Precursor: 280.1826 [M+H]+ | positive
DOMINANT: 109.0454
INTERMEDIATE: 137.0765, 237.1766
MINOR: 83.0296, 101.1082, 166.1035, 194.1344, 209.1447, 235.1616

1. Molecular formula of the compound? C15H22FN3O
2. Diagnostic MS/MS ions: 109.0454 = fluorobenzyl
3. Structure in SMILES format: CC(CN1CCCN(C(N)=O)CC1)c1ccc(F)cc1
4. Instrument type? Bruker timsTOF Pro 2
5. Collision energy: 40 eV
6. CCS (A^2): 158.9
